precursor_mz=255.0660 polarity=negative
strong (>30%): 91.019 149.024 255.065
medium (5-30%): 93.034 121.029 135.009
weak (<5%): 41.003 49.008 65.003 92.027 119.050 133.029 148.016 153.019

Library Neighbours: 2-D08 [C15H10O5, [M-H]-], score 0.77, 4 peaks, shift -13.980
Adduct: [M-H]-
Formula: C15H12O4
Precursor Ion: C15H11O4-
Np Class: Shikimates and Phenylpropanoids; Isoflavonoids; Isoflavanones
Name: dihydrodaidzein
Smiles: O=C1c2ccc(O)cc2OCC1c1ccc(O)cc1
Reported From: Pericopsis mooniana, Glycyrrhiza uralensis
Instrument: Orbitrap ID-X, MSn scans merged into one pseudo-MS2
Collision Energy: NCE 20/30/40/60 merged
